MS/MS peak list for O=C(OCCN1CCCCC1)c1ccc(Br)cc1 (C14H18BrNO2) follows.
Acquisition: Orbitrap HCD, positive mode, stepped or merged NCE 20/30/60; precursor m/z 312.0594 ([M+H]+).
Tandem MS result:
312.060 78 C14H19BrNO2+
226.970 76 C9H8BrO2+
182.945 84 C7H4BrO+
172.960 3 C6H6BrO+
112.112 100 C7H14N+
84.081 5 C5H10N+
69.070 8 C5H9+
58.065 3 C3H8N+
56.050 5 C3H6N+
55.054 4 C4H7+
44.050 4 C2H6N+
41.039 2 C3H5+
